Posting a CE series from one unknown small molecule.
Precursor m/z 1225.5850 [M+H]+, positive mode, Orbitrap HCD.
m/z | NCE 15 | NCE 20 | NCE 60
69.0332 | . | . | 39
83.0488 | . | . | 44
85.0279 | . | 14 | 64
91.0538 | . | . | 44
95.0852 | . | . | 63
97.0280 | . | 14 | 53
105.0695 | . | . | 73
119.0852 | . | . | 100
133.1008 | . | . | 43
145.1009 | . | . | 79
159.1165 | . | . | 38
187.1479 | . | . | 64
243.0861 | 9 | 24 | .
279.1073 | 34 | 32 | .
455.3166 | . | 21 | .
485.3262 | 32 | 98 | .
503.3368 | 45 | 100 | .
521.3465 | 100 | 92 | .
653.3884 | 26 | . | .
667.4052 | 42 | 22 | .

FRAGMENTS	667.4052 C36H59O11+; 653.3884 C35H57O11+; 279.1073 C11H19O8+; 97.0280 C5H5O2+; 85.0279 C4H5O2+; 69.0332 C4H5O+
FORMULA	C57H92O28
CLASS	Prenol lipids / Terpene glycosides
SMILES	CC1OC(OC2C(OC(=O)C34CCC(C)(C)CC3C3=CCC5C6(C)CC(O)C(OC7OC(CO)C(O)C(O)C7O)C(CO)(CO)C6CCC5(C)C3(C)CC4O)OCC(O)C2O)C(O)C(O)C1OC1OCC(O)C(OC2OCC(O)(CO)C2O)C1O
NAME	Platycodin D
MAIN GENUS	Platycodon
